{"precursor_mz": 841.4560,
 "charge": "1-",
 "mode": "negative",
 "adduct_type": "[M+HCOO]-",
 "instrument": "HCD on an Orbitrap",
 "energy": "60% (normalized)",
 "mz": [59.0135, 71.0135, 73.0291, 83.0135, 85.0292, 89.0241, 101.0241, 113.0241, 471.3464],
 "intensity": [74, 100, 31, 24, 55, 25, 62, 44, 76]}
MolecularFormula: C42H68O14. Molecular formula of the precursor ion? C43H69O16-. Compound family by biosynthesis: Terpenoids / Triterpenoids / Oleanane triterpenoids. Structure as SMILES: CC1(C)CCC2(C(=O)O)CCC3(C)C(=CCC4C5(C)CCC(OC6OC(CO)C(O)C(O)C6OC6OC(CO)C(O)C(O)C6O)C(C)(CO)C5CCC43C)C2C1. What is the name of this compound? (3beta,5xi,9xi)-3-{[2-O-(beta-D-Glucopyranosyl)-beta-D-glucopyranosyl]oxy}-23-hydroxyolean-12-en-28-oic acid. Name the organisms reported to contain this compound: Hedera taurica, Hedera helix, Hedera colchica.
